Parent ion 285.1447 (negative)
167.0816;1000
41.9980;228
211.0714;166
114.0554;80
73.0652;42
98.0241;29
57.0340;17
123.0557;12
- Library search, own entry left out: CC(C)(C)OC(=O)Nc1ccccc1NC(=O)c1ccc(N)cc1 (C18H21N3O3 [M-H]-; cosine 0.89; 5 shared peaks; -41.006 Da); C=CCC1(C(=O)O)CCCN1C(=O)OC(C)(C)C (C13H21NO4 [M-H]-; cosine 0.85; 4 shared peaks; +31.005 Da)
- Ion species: [M-H]-
- What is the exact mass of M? 286.1529
- Which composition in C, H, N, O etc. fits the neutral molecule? C13H22N2O5
- Which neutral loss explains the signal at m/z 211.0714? C4H10O
- Proposed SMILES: CC(NC(=O)OC(C)(C)C)C(=O)N1CCCC1C(=O)O
- Chemical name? Boc-ala-pro-oh
- Instrument: Orbitrap ID-X
- CE: NCE 30%
